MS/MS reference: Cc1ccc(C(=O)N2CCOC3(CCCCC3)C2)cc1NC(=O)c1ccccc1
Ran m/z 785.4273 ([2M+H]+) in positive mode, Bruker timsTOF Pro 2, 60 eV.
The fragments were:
- abundant [over 30%]: 238.0867 [C15H12NO2+], 393.2185 [C24H29N2O3+]
- less abundant [5 to 30%]: 282.1136 [C17H16NO3+], 299.1401 [C17H19N2O3+]
- low abundance [up to 5%]: 256.0983 [C15H14NO3+], 271.1807 [C17H23N2O+]
